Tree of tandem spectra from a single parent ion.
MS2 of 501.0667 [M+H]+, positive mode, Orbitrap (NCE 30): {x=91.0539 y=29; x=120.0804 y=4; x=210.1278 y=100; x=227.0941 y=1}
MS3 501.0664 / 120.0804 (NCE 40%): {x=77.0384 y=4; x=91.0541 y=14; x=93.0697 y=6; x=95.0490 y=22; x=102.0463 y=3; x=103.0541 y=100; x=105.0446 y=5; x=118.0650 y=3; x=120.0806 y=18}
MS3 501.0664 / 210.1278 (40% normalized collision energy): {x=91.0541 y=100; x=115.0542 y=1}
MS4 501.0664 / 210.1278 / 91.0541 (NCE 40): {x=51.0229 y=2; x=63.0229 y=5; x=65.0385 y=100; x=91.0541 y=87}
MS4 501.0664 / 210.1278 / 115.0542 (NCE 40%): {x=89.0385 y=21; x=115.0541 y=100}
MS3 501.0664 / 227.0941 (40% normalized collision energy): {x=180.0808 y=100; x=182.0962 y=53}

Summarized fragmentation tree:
C23H22IN2O3+, minus C15H12INO3 gives C8H10N+
C23H22IN2O3+, minus C8H6INO3 gives C15H16N+, minus C8H9N gives C7H7+
C23H22IN2O3+, minus C8H6INO3 gives C15H16N+, minus C6H9N gives C9H7+
- Which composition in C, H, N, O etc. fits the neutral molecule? C23H21IN2O3
- Which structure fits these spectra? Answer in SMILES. C(Cc1ccccc1)(NCc1ccccc1)C(=O)Nc1ccc(I)cc1C(=O)O
